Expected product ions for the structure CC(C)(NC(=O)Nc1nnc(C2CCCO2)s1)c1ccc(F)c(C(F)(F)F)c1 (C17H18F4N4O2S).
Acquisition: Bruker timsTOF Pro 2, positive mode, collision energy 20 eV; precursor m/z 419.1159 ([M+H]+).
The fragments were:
172.0545 23 C6H10N3OS+
198.0339 3
205.0643 28
215.0605 100
419.1174 17 C17H19F4N4O2S+
